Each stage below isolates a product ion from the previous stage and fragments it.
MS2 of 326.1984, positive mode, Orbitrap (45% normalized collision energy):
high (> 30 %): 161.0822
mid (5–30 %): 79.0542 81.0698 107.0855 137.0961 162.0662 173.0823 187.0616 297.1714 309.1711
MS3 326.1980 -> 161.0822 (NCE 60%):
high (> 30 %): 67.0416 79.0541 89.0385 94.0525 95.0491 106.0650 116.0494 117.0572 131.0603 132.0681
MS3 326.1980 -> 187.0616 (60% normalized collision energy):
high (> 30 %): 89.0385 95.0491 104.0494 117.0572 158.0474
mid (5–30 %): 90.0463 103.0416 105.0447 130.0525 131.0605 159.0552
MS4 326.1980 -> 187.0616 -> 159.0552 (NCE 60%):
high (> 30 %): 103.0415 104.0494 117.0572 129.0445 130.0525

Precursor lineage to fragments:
C18H24N5O+ -(C10H15NO)-> C8H9N4+
C18H24N5O+ -(C9H17N)-> C9H7N4O+ -(N2)-> C9H7N2O+
Precursor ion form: [M+H]+
What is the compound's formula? C18H23N5O
Elucidated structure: O=C(CC1CNC2CCCCC12)Nc1cncc(-c2ccn[nH]2)c1
Name: 2-(octahydro-1H-indol-3-yl)-N-[5-(1H-pyrazol-3-yl)pyridin-3-yl]acetamide
